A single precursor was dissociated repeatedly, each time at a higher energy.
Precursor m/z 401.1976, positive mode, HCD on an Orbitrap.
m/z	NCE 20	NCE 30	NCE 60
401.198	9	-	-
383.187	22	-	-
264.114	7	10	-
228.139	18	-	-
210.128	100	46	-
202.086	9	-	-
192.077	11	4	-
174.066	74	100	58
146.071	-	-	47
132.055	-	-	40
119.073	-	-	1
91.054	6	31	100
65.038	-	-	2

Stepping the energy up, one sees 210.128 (C15H16N+) lose its lead to 91.054 (C7H7+).
{"adduct": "[M+H]+", "fragments": "383.187 C24H23N4O+; 228.139 C15H18NO+; 210.128 C15H16N+; 174.066 C9H8N3O+; 146.071 C8H8N3+; 132.055 C7H6N3+; 91.054 C7H7+", "formula": "C24H24N4O2", "smiles": "O=C(CCc1nc2ncccc2[nH]1)N(Cc1ccccc1)CC(O)c1ccccc1"}
